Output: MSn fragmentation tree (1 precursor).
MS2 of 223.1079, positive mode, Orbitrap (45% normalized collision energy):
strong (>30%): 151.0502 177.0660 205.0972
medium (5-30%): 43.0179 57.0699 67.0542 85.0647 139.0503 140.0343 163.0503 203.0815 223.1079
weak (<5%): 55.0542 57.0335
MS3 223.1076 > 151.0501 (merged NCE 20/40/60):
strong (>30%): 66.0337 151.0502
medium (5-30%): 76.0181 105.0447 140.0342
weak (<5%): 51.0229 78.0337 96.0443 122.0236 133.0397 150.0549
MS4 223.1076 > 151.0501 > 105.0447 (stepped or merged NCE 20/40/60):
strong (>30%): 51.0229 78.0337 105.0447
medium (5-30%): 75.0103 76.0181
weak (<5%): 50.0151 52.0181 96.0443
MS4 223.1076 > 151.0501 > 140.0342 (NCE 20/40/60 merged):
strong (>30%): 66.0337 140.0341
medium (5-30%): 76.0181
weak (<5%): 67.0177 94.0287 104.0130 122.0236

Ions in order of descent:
C11H15N2O3+ -(C4H8O)-> C7H7N2O2+ -(CH2O2)-> C6H5N2+
Adduct	[M+H]+
Formula	C11H14N2O3
Smiles	O=C(O)c1ccnc(N2CCCC2CO)c1
